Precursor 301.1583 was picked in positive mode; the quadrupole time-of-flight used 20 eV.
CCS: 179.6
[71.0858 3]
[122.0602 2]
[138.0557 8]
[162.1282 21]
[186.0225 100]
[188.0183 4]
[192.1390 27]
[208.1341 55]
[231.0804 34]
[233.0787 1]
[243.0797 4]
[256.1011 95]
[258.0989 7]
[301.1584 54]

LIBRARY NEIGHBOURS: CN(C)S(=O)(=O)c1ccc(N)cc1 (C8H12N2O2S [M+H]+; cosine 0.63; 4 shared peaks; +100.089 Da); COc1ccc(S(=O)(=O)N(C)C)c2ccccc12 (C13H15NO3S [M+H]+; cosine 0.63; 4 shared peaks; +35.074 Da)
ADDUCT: [M+H]+
NEUTRAL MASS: 300.1508
CANDIDATE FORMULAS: C14H24N2O3S (+0.9 ppm), C9H25ClN6OS (+3.7 ppm), C19H21FO2 (-5.1 ppm), C10H26ClN4O2P (+9.4 ppm); 31 CHNOPSFCl formulas within 10 ppm
FORMULA: C14H24N2O3S
FRAGMENTS: 256.1011 C12H18NO3S+, 231.0804 C9H15N2O3S+, 192.1390 C12H18NO+, 186.0225 C7H8NO3S+, 162.1282 C11H16N+
NEUTRAL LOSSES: C2H7N (dimethylamine or ethylamine) to 256.1011
SMILES: COc1cc(NCC(C)(C)C)ccc1S(=O)(=O)N(C)C
NAME: 4-[(2,2-dimethylpropyl)amino]-2-methoxy-N,N-dimethylbenzene-1-sulfonamide
